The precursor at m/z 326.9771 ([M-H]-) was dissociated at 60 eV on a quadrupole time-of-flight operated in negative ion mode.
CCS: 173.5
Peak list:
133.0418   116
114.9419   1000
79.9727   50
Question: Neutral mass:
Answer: 327.9840
Question: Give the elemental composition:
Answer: C13H10Cl2N2O2S
Question: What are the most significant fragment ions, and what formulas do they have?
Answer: 133.0418 C7H5N2O-; 114.9419 C4ClS-; 79.9727 C4S-
Question: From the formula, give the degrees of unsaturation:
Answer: 9
Question: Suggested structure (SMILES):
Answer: CC(=O)Nc1cccc(NC(=O)c2cc(Cl)sc2Cl)c1
